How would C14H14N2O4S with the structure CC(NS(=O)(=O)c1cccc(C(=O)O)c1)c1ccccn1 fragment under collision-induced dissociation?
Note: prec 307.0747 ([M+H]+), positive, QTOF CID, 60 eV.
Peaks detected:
77.039/117 = C6H5+|78.034/923 = C5H4N+|79.054/64 = C6H7+|80.049/37 = C5H6N+|106.065/999 = C7H8N+
CCS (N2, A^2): 168.4
